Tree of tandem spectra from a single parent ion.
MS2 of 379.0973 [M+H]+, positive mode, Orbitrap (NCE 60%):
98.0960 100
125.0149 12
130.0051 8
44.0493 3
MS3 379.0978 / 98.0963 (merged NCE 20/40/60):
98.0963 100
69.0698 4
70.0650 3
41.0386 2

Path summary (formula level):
C19H21Cl2N2O2+, minus C13H9Cl2NO2 gives C6H12N+
formula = C19H20Cl2N2O2
smiles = O=C(Cc1ccccc1Cl)N1CCC(COc2ccncc2Cl)CC1
